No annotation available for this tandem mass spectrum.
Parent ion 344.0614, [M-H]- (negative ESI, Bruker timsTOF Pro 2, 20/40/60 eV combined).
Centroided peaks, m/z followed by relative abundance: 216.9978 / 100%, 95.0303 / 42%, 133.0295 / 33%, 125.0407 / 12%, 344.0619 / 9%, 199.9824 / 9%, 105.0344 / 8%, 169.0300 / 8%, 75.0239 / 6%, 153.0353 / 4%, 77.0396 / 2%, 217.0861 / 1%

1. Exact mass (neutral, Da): 345.0682
2. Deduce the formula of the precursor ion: C14H15FNO6S-
3. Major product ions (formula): 216.9978 C8H6FO4S-, 199.9824 C7H3FNO3S-, 153.0353 C8H6FO2-, 133.0295 C8H5O2-, 125.0407 C7H6FO-, 105.0344 C7H5O-, 95.0303 C6H4F-, 75.0239 C6H3-
4. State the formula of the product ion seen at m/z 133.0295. C8H5O2-
5. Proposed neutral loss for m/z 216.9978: C6H9NO2
6. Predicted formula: C14H16FNO6S
7. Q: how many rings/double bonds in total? 7
8. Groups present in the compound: carboxylic acid, ester, methoxy, sulfonamide, benzene ring, pyrrolidine, aryl fluoride
9. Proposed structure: COC(=O)c1c(F)cccc1S(=O)(=O)N1CCCC1(C)C(=O)O
